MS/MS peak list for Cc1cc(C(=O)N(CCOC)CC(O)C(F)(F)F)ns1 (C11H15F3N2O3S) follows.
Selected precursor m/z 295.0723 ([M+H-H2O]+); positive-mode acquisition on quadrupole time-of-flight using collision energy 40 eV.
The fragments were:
m/z (Th), relative abundance, assignment
237.0326, 1.00, C8H8F3N2OS+
281.0621, 0.42, 
126.0011, 0.20, C5H4NOS+
213.0678, 0.18, 
122.0617, 0.17, 
252.0568, 0.13, 
150.0550, 0.12, 
118.9771, 0.02, 
214.0898, 0.02, 
Ion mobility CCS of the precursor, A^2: 161.1
